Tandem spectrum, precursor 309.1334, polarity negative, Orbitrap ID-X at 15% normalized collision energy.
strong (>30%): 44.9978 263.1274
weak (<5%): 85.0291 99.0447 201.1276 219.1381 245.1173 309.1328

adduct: [M+HCOO]-
formula: C15H20O4
name: (6Z,10E)-4-hydroxy-6-(hydroxymethyl)-10-methyl-3-methylidene-3a,4,5,8,9,11a-hexahydrocyclodeca[b]furan-2-one
smiles: C1(=C)C(=O)OC2C=C(C)CCC=C(CO)CC(O)C12
